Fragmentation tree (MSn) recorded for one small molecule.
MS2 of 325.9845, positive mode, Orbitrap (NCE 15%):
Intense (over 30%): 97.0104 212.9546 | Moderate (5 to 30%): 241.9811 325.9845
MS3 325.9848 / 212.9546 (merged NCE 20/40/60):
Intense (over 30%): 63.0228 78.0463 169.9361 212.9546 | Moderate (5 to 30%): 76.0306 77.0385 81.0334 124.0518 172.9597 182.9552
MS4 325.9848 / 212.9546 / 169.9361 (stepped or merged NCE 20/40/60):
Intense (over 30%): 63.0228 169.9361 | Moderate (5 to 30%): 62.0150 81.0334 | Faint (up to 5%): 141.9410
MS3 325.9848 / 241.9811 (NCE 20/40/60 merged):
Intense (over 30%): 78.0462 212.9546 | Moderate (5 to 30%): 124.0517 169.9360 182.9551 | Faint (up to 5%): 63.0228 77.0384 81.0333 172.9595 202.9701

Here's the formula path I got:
C13H13BrNO2S+, minus C5H7NS gives C8H6BrO2+, minus C2H3O gives C6H3BrO+
C13H13BrNO2S+, minus C4H4S gives C9H9BrNO2+
- Selected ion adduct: [M+H]+
- Formula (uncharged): C13H12BrNO2S
- Please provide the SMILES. COc1ccc(Br)c(C(=O)NCc2ccsc2)c1
